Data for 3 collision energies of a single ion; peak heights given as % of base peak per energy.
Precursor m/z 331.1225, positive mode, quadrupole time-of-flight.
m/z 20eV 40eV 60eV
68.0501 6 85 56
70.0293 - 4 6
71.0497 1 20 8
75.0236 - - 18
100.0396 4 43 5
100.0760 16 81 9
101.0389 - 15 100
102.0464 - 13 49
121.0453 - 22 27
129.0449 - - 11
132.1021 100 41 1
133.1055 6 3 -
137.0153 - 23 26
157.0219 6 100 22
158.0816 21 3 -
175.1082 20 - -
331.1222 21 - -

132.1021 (C6H14NO2+) dominates at low energy and 101.0389 (C8H5+) at high energy.
How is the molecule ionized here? [M+H]+
Major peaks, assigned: 175.1082 C7H15N2O3+, 158.0816 C7H12NO3+, 157.0219 C8H7ClF+, 137.0153 C8H6Cl+, 132.1021 C6H14NO2+, 121.0453 C8H6F+, 102.0464 C8H6+, 101.0389 C8H5+
Identify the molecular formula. C15H20ClFN2O3
Elucidated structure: COC1CN(C(=O)NC(C)c2c(F)cccc2Cl)CC1OC
